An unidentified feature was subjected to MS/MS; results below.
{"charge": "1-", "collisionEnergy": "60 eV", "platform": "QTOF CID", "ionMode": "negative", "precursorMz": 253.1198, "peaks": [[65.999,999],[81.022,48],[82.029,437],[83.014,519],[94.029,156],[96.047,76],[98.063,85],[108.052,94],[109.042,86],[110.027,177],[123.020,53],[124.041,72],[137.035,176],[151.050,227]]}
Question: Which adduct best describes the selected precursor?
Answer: [M-H]-
Question: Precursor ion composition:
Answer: C12H17N2O4-
Question: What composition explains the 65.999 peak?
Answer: C3NO-
Question: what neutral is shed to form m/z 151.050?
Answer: C5H10O2
Question: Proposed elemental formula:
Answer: C12H18N2O4
Question: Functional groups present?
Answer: carboxylic acid, amide
Question: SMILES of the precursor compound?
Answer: CCC(C)C(NC(=O)c1c(C)noc1C)C(=O)O
